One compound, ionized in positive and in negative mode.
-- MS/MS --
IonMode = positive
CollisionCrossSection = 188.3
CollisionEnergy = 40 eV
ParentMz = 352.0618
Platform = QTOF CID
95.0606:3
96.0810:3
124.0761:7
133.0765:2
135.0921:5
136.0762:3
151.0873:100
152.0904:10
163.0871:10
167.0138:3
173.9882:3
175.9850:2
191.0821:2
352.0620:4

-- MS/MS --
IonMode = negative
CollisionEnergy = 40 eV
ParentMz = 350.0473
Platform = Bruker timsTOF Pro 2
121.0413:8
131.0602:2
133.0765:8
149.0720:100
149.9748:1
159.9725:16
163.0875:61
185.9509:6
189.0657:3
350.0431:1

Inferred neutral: 351.0545 from 352.0618 as [M+H]+, 351.0546 from 350.0473 as [M-H]-
FORMULA: C16H15Cl2N3O2
FRAGMENTS: from the [M-H]- precursor, 163.0875 C9H11N2O-; 159.9725 C6H4Cl2N-; 149.0720 C8H9N2O-; 133.0765 C8H9N2-; 121.0413 C6H5N2O-
NAME: N-(3,4-dichlorophenyl)-2-(4-oxo-3,4,5,6,7,8-hexahydroquinazolin-3-yl)acetamide
SMILES: O=C(Cn1cnc2c(c1=O)CCCC2)Nc1ccc(Cl)c(Cl)c1
